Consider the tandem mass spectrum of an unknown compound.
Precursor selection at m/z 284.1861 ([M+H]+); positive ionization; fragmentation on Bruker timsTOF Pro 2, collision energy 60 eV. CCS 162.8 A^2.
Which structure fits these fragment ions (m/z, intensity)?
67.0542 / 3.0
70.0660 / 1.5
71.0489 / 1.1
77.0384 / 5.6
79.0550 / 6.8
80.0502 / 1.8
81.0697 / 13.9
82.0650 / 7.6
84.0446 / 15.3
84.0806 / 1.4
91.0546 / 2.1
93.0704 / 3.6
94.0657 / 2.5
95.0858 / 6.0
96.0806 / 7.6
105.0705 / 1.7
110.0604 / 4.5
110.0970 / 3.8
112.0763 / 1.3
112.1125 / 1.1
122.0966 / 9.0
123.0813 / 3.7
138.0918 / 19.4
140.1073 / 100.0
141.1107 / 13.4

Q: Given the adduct [M+H]+, what is the neutral mass? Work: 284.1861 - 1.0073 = 283.1788 Da.
At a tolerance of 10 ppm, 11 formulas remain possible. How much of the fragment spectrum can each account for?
C15H25NO4 +1.6 ppm, 94%
C16H21N5 -3.1 ppm, 34%
C16H26FNS +6.4 ppm, 33%
C13H22FN5O -7.1 ppm, 94%
C15H26ClN3 -9.5 ppm, 34%
Result: C15H25NO4 (+1.6 ppm, RDBE 4). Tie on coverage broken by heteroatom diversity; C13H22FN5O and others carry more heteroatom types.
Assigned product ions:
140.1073 C8H14NO+, loss of C7H12O3
138.0918 C8H12NO+, loss of C7H14O3
122.0966 C8H12N+, loss of C7H14O4
96.0806 C6H10N+, loss of C9H16O4
84.0446 C4H6NO+, loss of C11H20O3
82.0650 C5H8N+, loss of C10H18O4
81.0697 C6H9+, loss of C9H17NO4
The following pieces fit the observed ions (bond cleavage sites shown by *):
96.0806 *CC1CCCCN1*
82.0650 *C1CCCCN1*
Identified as C(=O)(C(C)OCC1CC1)N1CCCCC1CCC(=O)O (molecular formula C15H25NO4).
